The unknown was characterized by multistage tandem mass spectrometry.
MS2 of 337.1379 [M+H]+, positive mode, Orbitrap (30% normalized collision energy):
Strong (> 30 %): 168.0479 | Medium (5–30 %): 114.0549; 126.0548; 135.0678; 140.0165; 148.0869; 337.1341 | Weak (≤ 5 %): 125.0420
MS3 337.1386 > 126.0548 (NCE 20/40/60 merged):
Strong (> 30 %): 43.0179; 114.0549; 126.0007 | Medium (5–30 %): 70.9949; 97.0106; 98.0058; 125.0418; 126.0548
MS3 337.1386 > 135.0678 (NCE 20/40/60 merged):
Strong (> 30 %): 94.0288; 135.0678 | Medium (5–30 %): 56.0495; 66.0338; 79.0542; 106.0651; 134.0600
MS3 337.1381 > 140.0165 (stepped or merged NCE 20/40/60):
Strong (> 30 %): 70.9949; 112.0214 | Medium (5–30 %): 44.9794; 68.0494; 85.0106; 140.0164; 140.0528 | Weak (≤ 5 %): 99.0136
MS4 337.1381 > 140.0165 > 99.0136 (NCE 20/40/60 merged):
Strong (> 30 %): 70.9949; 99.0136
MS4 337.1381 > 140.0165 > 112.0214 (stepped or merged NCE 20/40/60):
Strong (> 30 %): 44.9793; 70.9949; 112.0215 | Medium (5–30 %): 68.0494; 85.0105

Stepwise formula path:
C17H22FN2O2S+ -(C9H13FNOS)-> C8H9NO+
C17H22FN2O2S+ -(C11H16FNO)-> C6H6NOS+ -(C2HO)-> C4H5NS+
C17H22FN2O2S+ -(C11H16FNO)-> C6H6NOS+ -(CO)-> C5H6NS+
1. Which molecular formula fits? C17H21FN2O2S
2. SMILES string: CC(O)(CNCc1cnc(C2CCCO2)s1)c1ccc(F)cc1
